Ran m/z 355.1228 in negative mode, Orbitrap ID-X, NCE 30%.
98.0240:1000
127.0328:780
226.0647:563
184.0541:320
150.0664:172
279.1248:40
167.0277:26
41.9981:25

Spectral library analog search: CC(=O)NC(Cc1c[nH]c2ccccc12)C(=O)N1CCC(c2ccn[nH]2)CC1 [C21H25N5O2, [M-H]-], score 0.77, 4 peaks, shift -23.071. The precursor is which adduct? [M-H]-. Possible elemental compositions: C13H21ClN8S (+0.7 ppm), C18H20N4O2S (-1.7 ppm), C19H21N2O3P (+3.1 ppm), C18H17F5N2 (-3.1 ppm), C10H19ClF2N8O2 (+3.7 ppm); 41 CHNOPSFCl formulas within 5 ppm. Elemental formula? C18H20N4O2S. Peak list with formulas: 226.0647 C9H12N3O2S-, 184.0541 C7H10N3OS-, 127.0328 C5H7N2S-, 98.0240 C4H4NO2-. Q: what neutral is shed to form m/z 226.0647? C9H7N. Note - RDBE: 11. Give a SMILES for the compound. CC(=O)NC(Cc1c[nH]c2ccccc12)C(=O)Nc1nc(C)c(C)s1.
